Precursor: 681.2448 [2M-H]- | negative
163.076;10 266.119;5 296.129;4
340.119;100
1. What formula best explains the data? C19H19NO5
2. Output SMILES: O(C)c1ccc2c(c1)OCC(C(=O)NCc1cccc(C(=O)O)c1)C2
3. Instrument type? Bruker timsTOF Pro 2
4. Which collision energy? stepped 20/40/60 eV
5. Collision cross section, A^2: 253.6
